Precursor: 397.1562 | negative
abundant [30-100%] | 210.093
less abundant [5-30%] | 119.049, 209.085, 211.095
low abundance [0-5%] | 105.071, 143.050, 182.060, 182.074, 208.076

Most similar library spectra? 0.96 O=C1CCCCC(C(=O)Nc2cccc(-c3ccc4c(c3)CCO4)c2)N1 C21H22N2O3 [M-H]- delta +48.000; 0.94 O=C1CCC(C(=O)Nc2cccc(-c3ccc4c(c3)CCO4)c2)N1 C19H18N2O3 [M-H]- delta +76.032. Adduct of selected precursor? [M-H]-. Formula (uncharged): C25H22N2O3. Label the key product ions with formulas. 210.093 C14H12NO-; 209.085 C14H11NO-; 119.049 C8H7O-. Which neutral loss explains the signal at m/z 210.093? C11H9NO2. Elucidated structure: O=C(NCC1Cc2ccccc21)C(=O)Nc1cccc(-c2ccc3c(c2)CCO3)c1. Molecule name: N-({bicyclo[4.2.0]octa-1,3,5-trien-7-yl}methyl)-N'-[3-(2,3-dihydro-1-benzofuran-5-yl)phenyl]ethanediamide. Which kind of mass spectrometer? Bruker timsTOF Pro 2. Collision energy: 60 eV. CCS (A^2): 214.1.
